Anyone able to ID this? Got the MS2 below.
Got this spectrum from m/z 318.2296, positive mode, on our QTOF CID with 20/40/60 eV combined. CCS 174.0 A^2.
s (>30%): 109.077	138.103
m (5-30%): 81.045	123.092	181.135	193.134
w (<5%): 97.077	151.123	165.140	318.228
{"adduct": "[M+H]+", "precursor_ion": "C17H28N5O+", "formula": "C17H27N5O", "smiles": "CCn1ccnc1CNCC1CCOC1c1c(C)nn(C)c1C"}
